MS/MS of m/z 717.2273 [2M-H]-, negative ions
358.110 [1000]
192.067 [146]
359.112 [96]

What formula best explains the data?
C19H18FNO5
Moieties:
carboxylic acid; amide; benzene ring; aryl fluoride
Structure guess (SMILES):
c1(F)ccc(C(CNC(=O)c2cccc3c2OCCCO3)C(=O)O)cc1
Instrument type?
Bruker timsTOF Pro 2
Collision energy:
20 eV
Collision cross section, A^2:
254.7
